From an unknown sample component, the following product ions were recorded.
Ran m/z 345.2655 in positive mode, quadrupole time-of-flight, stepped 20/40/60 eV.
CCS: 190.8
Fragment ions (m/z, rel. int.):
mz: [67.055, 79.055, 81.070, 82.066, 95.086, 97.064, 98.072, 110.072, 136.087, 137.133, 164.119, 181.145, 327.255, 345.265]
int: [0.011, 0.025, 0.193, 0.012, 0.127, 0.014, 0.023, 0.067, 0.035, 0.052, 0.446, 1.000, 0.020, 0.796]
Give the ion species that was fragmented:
[M+H]+
Proposed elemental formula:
C20H32N4O
What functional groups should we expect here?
amide, piperidine
Give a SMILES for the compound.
Cn1cnnc1CC1CCN(C(=O)C2CCC3CCCCC3C2)CC1
Identified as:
1-(decahydronaphthalene-2-carbonyl)-4-[(4-methyl-4H-1,2,4-triazol-3-yl)methyl]piperidine
